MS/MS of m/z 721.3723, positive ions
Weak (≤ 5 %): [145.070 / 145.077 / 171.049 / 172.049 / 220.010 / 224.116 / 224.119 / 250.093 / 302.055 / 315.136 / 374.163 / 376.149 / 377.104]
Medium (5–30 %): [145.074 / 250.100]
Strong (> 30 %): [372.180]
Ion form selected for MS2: [2M+Na]+. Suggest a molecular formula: C20H23N5O. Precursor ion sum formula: C40H46N10NaO2+. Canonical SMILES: Cc1cccc(CNC(=O)NC(C)c2cnn(Cc3ccccc3)c2)n1. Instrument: Bruker timsTOF Pro 2. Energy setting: 40 eV. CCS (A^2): 253.9.
